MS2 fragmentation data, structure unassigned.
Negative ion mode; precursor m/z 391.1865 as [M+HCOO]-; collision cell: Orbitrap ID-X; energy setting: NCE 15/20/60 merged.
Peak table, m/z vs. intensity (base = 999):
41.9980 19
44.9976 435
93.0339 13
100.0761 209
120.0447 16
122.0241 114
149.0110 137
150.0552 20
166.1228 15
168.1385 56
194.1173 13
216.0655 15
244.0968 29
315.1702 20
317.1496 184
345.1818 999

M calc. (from [M+HCOO]-): 391.1865 - 44.9982 = 346.1883 Da
5 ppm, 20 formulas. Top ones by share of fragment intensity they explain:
C19H26N2O4 -2.8 ppm, 100%
C10H28FN6O4P -3.1 ppm, 86%
C11H28ClFN6O3 -3.6 ppm, 82%
C12H26N8O2S -4.8 ppm, 99%
Parsimony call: C19H26N2O4 (-2.8 ppm, RDBE 8) beats C12H26N8O2S, which covers the fragments equally but needs more heteroatom kinds.
MS2 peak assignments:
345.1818 C19H25N2O4-, loss of formic acid from the adduct (CH2O2)
317.1496 C17H21N2O4-, loss of C3H6O2 (methyl acetate or propionic acid)
149.0110 C7H3NO3-, loss of C13H24NO3
122.0241 C6H4NO2-, loss of C14H23NO4
100.0761 C5H10NO-, loss of C15H17NO5
Bond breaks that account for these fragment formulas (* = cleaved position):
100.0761 *N(*)C(=O)C(C)(C)C
Assigned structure C1COc2ccc(NC(=O)C3CCN(C(=O)C(C)(C)C)CC3)cc2O1; molecular formula C19H26N2O4.
